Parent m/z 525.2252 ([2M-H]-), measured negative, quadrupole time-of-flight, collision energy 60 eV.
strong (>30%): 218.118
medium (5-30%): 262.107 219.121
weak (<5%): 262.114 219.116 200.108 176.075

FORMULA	C14H17NO4
FRAGMENTS	262.107 C14H16NO4-; 218.118 C13H16NO2-
SMILES	CC1(CNC(=O)c2cccc(C(=O)O)c2)CCCO1
